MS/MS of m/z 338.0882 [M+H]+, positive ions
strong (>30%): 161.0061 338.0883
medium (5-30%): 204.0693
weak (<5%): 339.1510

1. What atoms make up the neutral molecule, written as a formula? C16H19NO3S2
2. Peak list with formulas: 204.0693 C8H14NO3S+; 161.0061 C9H5OS+
3. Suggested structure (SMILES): CS(=O)(=O)C1CCCN(C(=O)c2cc3ccccc3s2)CC1
4. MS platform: Bruker timsTOF Pro 2
5. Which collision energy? 20 eV
6. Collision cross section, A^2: 174.0
